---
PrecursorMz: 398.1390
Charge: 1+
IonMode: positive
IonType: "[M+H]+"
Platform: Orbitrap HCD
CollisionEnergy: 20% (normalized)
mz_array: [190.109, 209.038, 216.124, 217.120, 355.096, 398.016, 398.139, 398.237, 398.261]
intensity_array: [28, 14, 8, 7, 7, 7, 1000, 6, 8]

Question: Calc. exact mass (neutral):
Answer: 397.1321
Question: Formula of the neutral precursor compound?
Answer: C18H19N7O2S
Question: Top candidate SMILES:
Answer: CCn1cnc2c(N3CCN(C4=NS(=O)(=O)c5ccccc54)CC3)ncnc21
